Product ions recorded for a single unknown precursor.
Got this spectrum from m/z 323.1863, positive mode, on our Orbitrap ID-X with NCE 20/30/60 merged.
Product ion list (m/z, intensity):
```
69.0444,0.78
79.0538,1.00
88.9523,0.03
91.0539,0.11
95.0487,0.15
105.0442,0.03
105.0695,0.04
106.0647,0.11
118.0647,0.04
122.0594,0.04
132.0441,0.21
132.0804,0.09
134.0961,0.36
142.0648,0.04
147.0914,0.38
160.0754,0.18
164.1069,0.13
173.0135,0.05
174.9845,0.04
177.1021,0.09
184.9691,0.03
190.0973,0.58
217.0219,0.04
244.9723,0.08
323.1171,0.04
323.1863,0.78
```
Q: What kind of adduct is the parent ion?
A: [M+H-H2O]+
Q: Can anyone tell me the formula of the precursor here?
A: C19H23N4O+
Q: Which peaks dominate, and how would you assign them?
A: 190.0973 C10H12N3O+, 160.0754 C10H10NO+, 147.0914 C9H11N2+, 134.0961 C9H12N+, 132.0441 C8H6NO+, 95.0487 C6H7O+, 79.0538 C6H7+, 69.0444 C3H5N2+
Q: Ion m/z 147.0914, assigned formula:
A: C9H11N2+
Q: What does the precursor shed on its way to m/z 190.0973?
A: C9H11N
Q: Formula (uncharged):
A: C19H24N4O2
Q: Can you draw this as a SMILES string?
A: O=C(NC1CC(Cn2cccn2)CC1O)N1CCCc2ccccc21
